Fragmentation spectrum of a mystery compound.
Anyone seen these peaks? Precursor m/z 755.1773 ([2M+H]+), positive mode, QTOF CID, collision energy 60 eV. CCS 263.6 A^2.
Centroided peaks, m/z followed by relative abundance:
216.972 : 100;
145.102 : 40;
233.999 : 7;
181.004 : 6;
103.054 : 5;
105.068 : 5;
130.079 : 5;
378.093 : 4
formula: C19H20ClNO3S
smiles: CS(=O)(=O)c1ccc(Cl)c(C(=O)NCC(c2ccccc2)C2CC2)c1
name: 2-chloro-N-(2-cyclopropyl-2-phenylethyl)-5-methanesulfonylbenzamide
